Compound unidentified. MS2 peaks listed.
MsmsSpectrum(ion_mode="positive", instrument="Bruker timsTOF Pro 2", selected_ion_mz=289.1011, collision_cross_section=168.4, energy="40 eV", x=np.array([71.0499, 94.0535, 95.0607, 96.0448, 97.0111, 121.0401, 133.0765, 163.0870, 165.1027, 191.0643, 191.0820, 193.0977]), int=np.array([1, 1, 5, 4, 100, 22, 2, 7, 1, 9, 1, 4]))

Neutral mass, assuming [M+H]+: 289.1011 - 1.0073 = 288.0938 Da.
Taking C15H16N2O2S from the 43 candidates at 10 ppm (+2.0 ppm error, RDBE 9).
Consistent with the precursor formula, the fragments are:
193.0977 C10H13N2O2+, loss of C5H4S
191.0643 C10H11N2S+, loss of C5H6O2
163.0870 C9H11N2O+, loss of C6H6OS
121.0401 C6H5N2O+, loss of C9H12OS
97.0111 C5H5S+, loss of C10H12N2O2
96.0448 C5H6NO+, loss of C10H11NOS
95.0607 C5H7N2+, loss of C10H10O2S
Possible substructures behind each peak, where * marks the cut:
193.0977 *N(C(=O)C1CCCO1)c1cccnc1
191.0643 *N(Cc1ccsc1)c1cccnc1
121.0401 *C(=O)N(*)c1cccnc1
97.0111 *Cc1ccsc1
Match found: C15H16N2O2S / O=C(C1CCCO1)N(Cc1ccsc1)c1cccnc1
Any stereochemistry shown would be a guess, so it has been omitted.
